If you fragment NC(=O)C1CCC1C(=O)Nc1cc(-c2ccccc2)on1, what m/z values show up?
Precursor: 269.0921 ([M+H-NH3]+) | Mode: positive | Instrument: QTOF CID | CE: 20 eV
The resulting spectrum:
strong (>30%): 105.0341 241.0976 [C14H13N2O2+] 269.0926 [C15H13N2O3+]
medium (5-30%): 81.0339 [C5H5O+] 118.0648 [C8H8N+] 123.0185 [C5H3N2O2+] 146.0604 [C9H8NO+] 185.1081 [C12H13N2+] 187.0500 [C10H7N2O2+] 213.1008 [C13H13N2O+] 215.0821 [C12H11N2O2+]
weak (<5%): 68.0494 [C4H6N+]
Ion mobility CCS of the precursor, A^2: 158.0
